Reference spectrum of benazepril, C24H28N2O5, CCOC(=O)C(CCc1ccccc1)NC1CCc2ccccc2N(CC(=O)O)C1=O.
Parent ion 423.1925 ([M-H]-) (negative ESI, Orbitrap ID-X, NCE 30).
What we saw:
**30-100%** 174.0920 [C11H12NO-]
**5-30%** 91.0548 [C7H7-]; 130.0658 [C9H8N-]; 172.0764 [C11H10NO-]; 218.0821 [C12H12NO3-]; 229.0979 [C13H13N2O2-]; 231.0772 [C12H11N2O3-]; 305.1660 [C20H21N2O-]; 315.1506 [C21H19N2O-]; 333.1617 [C21H21N2O2-]; 423.1935 [C24H27N2O5-]
**0-5%** 187.0872 [C11H11N2O-]
